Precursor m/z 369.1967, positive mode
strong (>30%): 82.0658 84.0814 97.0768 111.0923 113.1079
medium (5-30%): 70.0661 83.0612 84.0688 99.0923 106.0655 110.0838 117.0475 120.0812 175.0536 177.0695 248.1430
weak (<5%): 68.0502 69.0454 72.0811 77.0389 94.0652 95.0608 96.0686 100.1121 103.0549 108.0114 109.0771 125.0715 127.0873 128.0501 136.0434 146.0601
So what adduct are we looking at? [M+H]+. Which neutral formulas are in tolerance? C17H28N4O3S (+3.3 ppm), C12H29ClN8OS (+5.6 ppm), C10H25FN10O2S (+7.5 ppm), C17H31ClF2N2S (+8.1 ppm); 52 CHNOPSFCl formulas within 10 ppm. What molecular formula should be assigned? C17H28N4O3S. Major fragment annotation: 113.1079 C6H13N2+; 111.0923 C6H11N2+; 97.0768 C5H9N2+. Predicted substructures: amide; tertiary amine; sulfonamide; benzene ring; piperazine. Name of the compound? 2-[4-(diethylsulfamoyl)piperazin-1-yl]-N-phenylpropanamide. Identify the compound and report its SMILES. CCN(CC)S(=O)(=O)N1CCN(C(C)C(=O)Nc2ccccc2)CC1. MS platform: Bruker timsTOF Pro 2. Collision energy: 60 eV. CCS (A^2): 191.8.
